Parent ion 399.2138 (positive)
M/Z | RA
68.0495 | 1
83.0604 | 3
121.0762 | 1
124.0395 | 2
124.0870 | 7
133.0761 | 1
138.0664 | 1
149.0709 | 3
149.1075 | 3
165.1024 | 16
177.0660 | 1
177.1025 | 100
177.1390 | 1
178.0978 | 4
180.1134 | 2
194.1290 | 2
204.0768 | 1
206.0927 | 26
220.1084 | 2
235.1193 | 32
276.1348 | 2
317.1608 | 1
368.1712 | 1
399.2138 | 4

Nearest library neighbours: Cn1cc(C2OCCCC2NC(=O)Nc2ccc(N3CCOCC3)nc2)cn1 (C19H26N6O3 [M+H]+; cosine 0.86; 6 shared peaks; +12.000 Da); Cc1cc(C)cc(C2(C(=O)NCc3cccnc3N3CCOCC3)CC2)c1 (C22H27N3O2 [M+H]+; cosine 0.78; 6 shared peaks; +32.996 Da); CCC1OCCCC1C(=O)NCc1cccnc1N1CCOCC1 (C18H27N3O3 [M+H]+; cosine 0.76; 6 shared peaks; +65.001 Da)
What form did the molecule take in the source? [M+H]+
Which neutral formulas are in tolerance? C20H26N6O3 (-0.3 ppm), C19H36ClFO3S (+1.9 ppm), C17H35FN2O3S2 (-2.0 ppm), C14H32Cl2N8O (-2.7 ppm), C22H35ClO2S (+4.8 ppm); 41 CHNOPSFCl formulas within 5 ppm
Elemental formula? C20H26N6O3
Structural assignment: CN1C(=O)CC(C(=O)NCc2cccnc2N2CCOCC2)C1c1nccn1C
MS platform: Orbitrap ID-X
Collision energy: NCE 30%
